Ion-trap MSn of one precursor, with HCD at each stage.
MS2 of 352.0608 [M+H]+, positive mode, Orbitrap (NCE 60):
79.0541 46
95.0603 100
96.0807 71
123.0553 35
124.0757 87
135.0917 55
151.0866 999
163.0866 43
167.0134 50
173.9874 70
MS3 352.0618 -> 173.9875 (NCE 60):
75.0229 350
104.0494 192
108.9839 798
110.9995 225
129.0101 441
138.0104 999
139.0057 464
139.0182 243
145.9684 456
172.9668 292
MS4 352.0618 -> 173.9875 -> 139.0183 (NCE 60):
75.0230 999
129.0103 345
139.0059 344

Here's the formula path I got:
C16H16Cl2N3O2+ -(C9H10N2O2)-> C7H6Cl2N+ -(Cl)-> C7H6ClN+
{"formula": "C16H15Cl2N3O2", "smiles": "O=C(Cn1cnc2c(c1=O)CCCC2)Nc1ccc(Cl)c(Cl)c1", "name": "N-(3,4-dichlorophenyl)-2-(4-oxo-3,4,5,6,7,8-hexahydroquinazolin-3-yl)acetamide"}
